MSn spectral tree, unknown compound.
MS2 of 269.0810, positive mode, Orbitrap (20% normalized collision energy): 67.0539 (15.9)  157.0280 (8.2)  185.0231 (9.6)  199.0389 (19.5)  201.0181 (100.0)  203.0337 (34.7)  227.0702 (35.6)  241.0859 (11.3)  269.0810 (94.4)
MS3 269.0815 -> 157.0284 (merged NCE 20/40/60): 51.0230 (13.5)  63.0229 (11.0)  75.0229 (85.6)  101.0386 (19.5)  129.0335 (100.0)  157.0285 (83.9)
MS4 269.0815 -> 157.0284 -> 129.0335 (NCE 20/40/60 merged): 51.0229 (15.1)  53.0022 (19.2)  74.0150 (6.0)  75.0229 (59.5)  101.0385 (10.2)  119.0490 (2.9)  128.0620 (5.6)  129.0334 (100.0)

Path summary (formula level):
C16H13O4+ -(C6H8O2)-> C10H5O2+ -(CO)-> C9H5O+
{"adduct": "[M+H-H2O]+", "formula": "C16H14O5", "np_class": "Shikimates and Phenylpropanoids > Coumarins", "name": "Heraclenin", "smiles": "CC1(C)OC1COc1c2occc2cc2ccc(=O)oc12"}
